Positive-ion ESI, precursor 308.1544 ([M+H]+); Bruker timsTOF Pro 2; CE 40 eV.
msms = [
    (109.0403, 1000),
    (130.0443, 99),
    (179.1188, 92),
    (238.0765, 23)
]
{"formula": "C14H21N5OS", "smiles": "CCc1nnc(NC(=O)c2cc(C)n(C(CC)CC)n2)s1"}
